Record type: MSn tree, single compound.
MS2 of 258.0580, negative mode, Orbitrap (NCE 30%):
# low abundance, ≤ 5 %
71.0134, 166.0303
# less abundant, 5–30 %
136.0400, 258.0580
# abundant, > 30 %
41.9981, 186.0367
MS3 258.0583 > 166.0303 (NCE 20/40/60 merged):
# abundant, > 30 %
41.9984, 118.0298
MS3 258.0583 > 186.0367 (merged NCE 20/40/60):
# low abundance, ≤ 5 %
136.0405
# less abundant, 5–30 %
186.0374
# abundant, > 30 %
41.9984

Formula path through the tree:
C11H10F2NO4- -(C3H4O2)-> C8H6F2NO2-
ADDUCT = [M-H]-
FORMULA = C11H11F2NO4
SMILES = O=C(O)CCNC(=O)c1cccc(OC(F)F)c1
